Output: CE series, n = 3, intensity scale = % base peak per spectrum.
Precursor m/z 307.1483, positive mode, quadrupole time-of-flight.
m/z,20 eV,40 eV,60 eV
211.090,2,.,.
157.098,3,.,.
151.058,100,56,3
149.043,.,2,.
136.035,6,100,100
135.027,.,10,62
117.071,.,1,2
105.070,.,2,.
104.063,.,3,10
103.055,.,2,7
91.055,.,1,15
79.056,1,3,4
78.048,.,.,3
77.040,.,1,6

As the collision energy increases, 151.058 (C9H11S+) gives way to 136.035 (C8H8S+) as the dominant ion.
adduct: [M+H]+
formula: C16H22N2O2S
smiles: CSc1ccccc1C(C)NC(=O)NC1C=CC(CO)C1
